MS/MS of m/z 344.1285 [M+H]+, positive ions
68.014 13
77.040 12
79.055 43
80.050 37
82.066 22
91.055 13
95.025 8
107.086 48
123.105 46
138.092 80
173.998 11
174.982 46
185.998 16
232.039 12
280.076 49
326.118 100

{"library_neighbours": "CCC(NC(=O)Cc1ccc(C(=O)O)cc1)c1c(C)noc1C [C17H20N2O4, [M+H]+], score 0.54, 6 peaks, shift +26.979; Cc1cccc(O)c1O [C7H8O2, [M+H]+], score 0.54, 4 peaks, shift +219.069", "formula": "C14H21N3O5S", "precursor_ion": "C14H22N3O5S+", "groups": "ester, alcohol, sulfonamide, piperidine, pyrazole", "smiles": "CCOC(=O)c1cn[nH]c1S(=O)(=O)N1CCC2CCC(O)C1C2", "instrument": "Bruker timsTOF Pro 2", "collision_energy": "20/40/60 eV combined", "ccs": "188.1"}
